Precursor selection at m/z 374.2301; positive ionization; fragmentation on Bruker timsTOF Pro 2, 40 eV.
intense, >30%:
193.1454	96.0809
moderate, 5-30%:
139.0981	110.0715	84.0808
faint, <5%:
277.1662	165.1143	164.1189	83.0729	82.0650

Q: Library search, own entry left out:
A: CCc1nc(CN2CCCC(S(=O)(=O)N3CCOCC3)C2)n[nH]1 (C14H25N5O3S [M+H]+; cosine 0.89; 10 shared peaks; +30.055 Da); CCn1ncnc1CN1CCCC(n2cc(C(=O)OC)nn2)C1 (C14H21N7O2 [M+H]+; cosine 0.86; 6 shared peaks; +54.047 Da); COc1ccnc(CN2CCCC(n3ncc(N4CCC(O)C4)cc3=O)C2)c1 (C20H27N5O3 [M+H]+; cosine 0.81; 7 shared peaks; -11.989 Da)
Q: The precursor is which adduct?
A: [M+H]+
Q: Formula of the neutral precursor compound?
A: C18H27N7O2
Q: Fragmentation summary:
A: 193.1454 C10H17N4+, 139.0981 C6H11N4+, 96.0809 C6H10N+
Q: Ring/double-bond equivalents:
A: 9
Q: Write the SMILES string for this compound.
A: CCc1nc(CN2CCCC(n3ncc(N4CCOCC4)cc3=O)C2)n[nH]1
Q: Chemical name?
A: 2-{1-[(5-ethyl-1H-1,2,4-triazol-3-yl)methyl]piperidin-3-yl}-5-(morpholin-4-yl)-2,3-dihydropyridazin-3-one
